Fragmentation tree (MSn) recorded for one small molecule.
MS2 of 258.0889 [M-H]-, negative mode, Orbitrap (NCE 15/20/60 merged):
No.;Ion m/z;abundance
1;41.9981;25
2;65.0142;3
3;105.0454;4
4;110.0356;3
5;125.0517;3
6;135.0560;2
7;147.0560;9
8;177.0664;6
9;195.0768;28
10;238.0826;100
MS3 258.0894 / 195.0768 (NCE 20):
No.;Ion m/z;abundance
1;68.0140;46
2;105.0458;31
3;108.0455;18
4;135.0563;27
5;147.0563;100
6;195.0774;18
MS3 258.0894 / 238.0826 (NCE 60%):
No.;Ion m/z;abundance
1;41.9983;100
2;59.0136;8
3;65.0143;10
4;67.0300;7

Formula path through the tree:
C10H13FN3O4-, minus CH2FNO gives C9H11N2O3-
C10H13FN3O4-, minus FH gives C10H12N3O4-
{"formula": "C10H14FN3O4", "class": "Pyrimidine nucleosides / Pyrimidine 2-deoxyribonucleosides", "smiles": "CC1(F)C(O)C(CO)OC1n1ccc(N)nc1=O"}
